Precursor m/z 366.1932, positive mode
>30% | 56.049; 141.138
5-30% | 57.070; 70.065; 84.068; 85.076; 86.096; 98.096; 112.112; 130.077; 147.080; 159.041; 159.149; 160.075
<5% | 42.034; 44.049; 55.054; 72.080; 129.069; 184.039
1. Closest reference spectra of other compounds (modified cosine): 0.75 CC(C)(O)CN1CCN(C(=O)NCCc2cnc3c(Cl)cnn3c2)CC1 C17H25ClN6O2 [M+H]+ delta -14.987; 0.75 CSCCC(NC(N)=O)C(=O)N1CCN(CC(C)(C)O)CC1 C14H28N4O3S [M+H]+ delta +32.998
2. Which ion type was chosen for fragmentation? [M+H]+
3. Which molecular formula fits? C19H28ClN3O2
4. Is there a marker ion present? 57.070 = butyl cation
5. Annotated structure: CC(C)(O)CN1CCN(C(=O)NC2CC(c3ccc(Cl)cc3)C2)CC1
6. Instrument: Orbitrap ID-X
7. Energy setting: 60% (normalized)
